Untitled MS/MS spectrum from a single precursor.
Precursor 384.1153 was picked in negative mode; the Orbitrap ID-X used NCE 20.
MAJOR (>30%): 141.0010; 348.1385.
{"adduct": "[M+Cl]-", "formula": "C17H23N3O3S", "groups": "amide; sulfone; benzene ring; pyrazole", "smiles": "Cc1cc(NC(=O)CCCS(=O)(=O)c2ccccc2)n(C(C)C)n1"}
